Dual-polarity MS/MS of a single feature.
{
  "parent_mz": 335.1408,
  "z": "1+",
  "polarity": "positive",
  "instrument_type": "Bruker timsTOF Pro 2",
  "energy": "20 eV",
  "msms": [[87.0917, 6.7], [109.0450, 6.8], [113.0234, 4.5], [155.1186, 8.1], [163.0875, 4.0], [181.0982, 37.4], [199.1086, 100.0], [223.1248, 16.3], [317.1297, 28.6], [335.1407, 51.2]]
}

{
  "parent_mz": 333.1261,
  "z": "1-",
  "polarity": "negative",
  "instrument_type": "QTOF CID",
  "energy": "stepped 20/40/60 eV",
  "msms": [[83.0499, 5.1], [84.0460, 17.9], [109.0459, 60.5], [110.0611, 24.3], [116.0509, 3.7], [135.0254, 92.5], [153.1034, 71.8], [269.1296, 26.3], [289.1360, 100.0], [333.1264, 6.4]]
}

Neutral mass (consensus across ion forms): 334.1335 from 335.1408 as [M+H]+, 334.1334 from 333.1261 as [M-H]-
- What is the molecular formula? C17H19FN2O4
- MS2 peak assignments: from the [M-H]- precursor, 289.1360 C16H18FN2O2-, 269.1296 C16H17N2O2-, 153.1034 C8H13N2O-, 135.0254 C8H4FO-, 109.0459 C7H6F-
- Identify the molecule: 1-{4-[2-(2-fluorophenyl)acetyl]piperazine-1-carbonyl}cyclopropane-1-carboxylic acid
- Which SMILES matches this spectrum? c1ccc(CC(=O)N2CCN(C(=O)C3(C(=O)O)CC3)CC2)c(F)c1
